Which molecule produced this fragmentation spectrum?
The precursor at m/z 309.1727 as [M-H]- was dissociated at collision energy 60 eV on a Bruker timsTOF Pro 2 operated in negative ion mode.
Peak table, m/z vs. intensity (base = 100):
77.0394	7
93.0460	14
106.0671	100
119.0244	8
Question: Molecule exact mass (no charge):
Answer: 310.1794
Question: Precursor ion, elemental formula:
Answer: C18H21N4O-
Question: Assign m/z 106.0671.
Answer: C7H8N-
Question: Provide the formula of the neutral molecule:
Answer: C18H22N4O
Question: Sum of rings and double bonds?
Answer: 10
Question: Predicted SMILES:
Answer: CN(c1ccccc1)C1CCN(C(=O)Nc2ccncc2)CC1
Question: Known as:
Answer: 4-[methyl(phenyl)amino]-N-(pyridin-4-yl)piperidine-1-carboxamide
